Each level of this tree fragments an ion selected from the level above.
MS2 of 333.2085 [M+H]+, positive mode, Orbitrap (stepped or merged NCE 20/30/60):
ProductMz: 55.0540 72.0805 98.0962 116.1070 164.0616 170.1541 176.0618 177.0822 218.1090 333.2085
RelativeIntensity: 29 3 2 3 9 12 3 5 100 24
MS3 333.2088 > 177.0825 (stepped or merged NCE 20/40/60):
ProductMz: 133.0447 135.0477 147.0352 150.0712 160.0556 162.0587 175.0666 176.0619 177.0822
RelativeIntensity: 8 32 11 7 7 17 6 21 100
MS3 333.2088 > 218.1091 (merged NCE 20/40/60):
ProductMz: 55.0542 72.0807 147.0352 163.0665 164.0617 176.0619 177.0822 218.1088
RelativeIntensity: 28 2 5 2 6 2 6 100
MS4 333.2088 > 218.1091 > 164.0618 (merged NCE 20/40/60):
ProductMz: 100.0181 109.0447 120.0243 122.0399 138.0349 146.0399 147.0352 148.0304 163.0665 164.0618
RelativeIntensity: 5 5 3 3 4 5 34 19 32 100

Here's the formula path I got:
C18H26FN4O+ -(C6H13NO)-> C12H13FN3+ -(C4H6)-> C8H7FN3+
Formula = C18H25FN4O
Smiles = CC1CN(C(C)(C)CNc2ncnc3ccc(F)cc23)CC(C)O1
